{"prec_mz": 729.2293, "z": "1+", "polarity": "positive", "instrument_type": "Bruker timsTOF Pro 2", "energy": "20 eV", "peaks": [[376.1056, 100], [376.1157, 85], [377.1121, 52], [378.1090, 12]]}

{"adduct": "[2M+Na]+", "formula": "C19H19N3O2S"}
